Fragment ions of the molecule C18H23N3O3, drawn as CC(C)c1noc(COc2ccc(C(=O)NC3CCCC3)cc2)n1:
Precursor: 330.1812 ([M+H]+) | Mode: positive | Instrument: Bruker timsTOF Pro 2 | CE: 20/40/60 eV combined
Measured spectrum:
mz,intensity,formula
75.023,7,C6H3+
77.039,15,C6H5+
79.054,12,C6H7+
92.050,3,C6H6N+
94.065,2,C6H8N+
103.018,34,C7H3O+
105.034,3,C7H5O+
107.049,24,C7H7O+
120.045,12,C7H6NO+
121.029,11,C7H5O2+
122.060,5,C7H8NO+
126.079,4,C6H10N2O+
133.029,7,C8H5O2+
150.055,34,C8H8NO2+
160.112,4,C11H14N+
203.045,6,C10H7N2O3+
218.118,12,C13H16NO2+
245.092,19,C13H13N2O3+
262.119,16,C13H16N3O3+
330.182,100,C18H24N3O3+
Ion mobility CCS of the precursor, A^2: 191.8
